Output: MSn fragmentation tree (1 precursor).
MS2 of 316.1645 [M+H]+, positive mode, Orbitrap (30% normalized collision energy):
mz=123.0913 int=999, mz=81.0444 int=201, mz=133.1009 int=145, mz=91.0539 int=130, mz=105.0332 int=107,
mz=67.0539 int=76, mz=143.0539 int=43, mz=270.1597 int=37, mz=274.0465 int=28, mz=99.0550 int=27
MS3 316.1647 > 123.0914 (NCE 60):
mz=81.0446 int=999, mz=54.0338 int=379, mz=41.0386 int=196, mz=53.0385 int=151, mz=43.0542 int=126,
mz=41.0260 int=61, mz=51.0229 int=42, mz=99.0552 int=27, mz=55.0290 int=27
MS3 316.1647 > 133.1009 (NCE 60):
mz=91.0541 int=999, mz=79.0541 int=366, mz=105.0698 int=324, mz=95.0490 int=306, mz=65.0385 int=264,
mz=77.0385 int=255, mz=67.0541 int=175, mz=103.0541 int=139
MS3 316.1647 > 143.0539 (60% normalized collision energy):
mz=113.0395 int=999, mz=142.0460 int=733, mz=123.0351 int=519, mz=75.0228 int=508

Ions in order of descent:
C17H22N3O3+ -(C10H11NO3)-> C7H11N2+
Question: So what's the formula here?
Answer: C17H21N3O3
Question: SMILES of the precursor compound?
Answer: CC(C)n1ccc(CN2CCOc3ccccc3C2C(=O)O)n1
